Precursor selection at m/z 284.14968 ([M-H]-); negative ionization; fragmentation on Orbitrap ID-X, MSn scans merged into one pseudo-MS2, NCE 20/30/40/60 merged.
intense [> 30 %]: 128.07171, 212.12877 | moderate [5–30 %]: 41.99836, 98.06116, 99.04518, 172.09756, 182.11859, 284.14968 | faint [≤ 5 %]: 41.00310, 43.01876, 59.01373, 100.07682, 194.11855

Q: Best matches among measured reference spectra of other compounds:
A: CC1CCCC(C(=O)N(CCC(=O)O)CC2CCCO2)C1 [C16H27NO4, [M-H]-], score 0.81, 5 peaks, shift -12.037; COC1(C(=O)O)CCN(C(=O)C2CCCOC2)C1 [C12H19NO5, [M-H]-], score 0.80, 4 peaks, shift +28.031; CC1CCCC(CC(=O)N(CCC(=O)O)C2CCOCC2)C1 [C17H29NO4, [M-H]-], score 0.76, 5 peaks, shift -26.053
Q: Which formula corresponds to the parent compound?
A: C14H23NO5
Q: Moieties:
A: carboxylic acid, amide
Q: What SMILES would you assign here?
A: O=C(O)CCN(CC1CCCO1)C(=O)C1CCCOC1
